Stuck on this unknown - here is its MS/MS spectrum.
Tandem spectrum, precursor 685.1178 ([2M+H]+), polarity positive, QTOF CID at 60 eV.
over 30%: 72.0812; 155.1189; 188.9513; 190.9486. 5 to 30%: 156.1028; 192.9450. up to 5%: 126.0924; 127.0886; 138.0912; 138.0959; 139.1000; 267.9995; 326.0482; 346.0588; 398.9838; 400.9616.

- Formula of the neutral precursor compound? C15H16Cl2N2O3
- Elucidated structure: O=C(NCC1CC(=O)N(C2CC2)C1)c1c(O)cc(Cl)cc1Cl
